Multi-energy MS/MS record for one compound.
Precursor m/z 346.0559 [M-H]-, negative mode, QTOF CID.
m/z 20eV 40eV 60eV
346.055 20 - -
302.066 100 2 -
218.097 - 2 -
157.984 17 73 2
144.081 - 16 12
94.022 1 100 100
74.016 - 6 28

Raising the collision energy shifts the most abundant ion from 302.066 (C16H13FNO2S-) to 94.022 (C6H3F-).
{"fragments": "302.066 C16H13FNO2S-; 157.984 C6H3FO2S-; 144.081 C10H10N-; 94.022 C6H3F-; 74.016 C6H2-", "formula": "C17H14FNO4S", "smiles": "O=C(O)c1ccc(S(=O)(=O)N2CC3(CC3)c3ccccc32)c(F)c1"}
